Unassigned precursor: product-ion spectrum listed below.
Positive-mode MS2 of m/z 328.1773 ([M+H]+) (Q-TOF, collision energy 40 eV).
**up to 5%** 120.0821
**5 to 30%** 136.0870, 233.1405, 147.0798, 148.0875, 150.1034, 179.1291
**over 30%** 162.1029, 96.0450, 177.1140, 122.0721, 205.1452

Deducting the [M+H]+ adduct from the precursor gives 328.1773 - 1.0073 = 327.1700 Da.
We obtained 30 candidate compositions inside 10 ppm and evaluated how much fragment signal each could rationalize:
C17H21N5O2 +1.5 ppm, 100%
C12H22ClN9 +4.1 ppm, 100%
C16H25NO6 +5.6 ppm, 100%
C15H20F3N5 +9.0 ppm, 100%
No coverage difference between C17H21N5O2 and C12H22ClN9 was observed; formula = C17H21N5O2 (+1.5 ppm, RDBE 10).
MS2 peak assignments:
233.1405 C12H17N4O+, loss of C5H5NO
205.1452 C11H17N4+, loss of C6H5NO2
177.1140 C9H13N4+, loss of C8H9NO2
162.1029 C9H12N3+, loss of C8H10N2O2
136.0870 C7H10N3+, loss of C10H12N2O2
122.0721 C6H8N3+, loss of C11H14N2O2
96.0450 C5H6NO+, loss of C12H16N4O
Pretty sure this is CC(Oc1cccnc1)C(=O)N1CCCC(c2ccnc(N)n2)C1 - formula checks out as C17H21N5O2.
